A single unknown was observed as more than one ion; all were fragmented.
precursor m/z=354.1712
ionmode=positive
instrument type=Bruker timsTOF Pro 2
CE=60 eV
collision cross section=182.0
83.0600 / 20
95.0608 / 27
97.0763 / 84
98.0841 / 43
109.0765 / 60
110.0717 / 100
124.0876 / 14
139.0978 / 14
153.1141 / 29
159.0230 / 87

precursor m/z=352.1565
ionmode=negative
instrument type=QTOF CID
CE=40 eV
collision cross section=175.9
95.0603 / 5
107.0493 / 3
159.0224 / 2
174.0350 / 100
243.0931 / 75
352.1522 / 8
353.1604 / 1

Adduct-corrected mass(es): 353.1639 from 354.1712 as [M+H]+; 353.1638 from 352.1565 as [M-H]-.
1. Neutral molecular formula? C14H23N7O2S
2. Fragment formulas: from the [M-H]- precursor, 243.0931 C9H15N4O2S-; 95.0603 C5H7N2-
3. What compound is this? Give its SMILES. CCc1nc(CN2CCN(S(=O)(=O)c3cn(C)c(C)n3)CC2)n[nH]1
